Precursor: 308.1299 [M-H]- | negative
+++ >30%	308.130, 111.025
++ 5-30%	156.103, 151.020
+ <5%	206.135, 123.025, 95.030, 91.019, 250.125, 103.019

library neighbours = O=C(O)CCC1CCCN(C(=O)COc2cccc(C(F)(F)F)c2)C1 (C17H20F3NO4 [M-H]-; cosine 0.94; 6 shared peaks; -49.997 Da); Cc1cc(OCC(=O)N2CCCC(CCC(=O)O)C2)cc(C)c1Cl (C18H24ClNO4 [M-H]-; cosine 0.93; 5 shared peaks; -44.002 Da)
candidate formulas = C16H20FNO4 (-1.5 ppm), C9H17F2N7O3 (+3.5 ppm), C17H16FN5 (-5.8 ppm), C13H24ClNO5 (+9.3 ppm); 31 CHNOPSFCl formulas within 10 ppm
formula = C16H20FNO4
groups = carboxylic acid; amide; benzene ring; piperidine; aryl fluoride
smiles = O=C(O)CCC1CCCN(C(=O)COc2ccc(F)cc2)C1
name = 3-{1-[2-(4-fluorophenoxy)acetyl]piperidin-3-yl}propanoic acid
instrument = Bruker timsTOF Pro 2
collision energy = 20/40/60 eV combined
ccs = 243.8
